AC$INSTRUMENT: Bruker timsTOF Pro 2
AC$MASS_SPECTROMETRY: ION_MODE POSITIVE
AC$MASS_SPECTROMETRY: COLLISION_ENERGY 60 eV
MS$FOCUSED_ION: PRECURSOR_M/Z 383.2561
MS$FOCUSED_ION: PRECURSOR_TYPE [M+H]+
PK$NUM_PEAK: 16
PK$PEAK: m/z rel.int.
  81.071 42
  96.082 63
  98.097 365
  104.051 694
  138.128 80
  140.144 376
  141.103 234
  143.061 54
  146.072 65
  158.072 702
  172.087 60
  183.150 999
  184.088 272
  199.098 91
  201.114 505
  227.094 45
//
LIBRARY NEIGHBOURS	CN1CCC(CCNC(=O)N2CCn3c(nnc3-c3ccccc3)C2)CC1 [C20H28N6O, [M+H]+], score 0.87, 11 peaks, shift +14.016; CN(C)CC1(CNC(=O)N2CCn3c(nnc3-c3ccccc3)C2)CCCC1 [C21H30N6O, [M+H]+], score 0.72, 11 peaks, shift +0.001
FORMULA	C21H30N6O
FRAGMENTS	201.114 C11H13N4+; 199.098 C11H11N4+; 184.088 C11H10N3+; 183.150 C10H19N2O+; 158.072 C9H8N3+; 141.103 C7H13N2O+; 140.144 C9H18N+; 98.097 C6H12N+
GROUPS	tertiary amine, urea, benzene ring, piperidine
SMILES	CCCN1CCC(CNC(=O)N2CCn3c(nnc3-c3ccccc3)C2)CC1
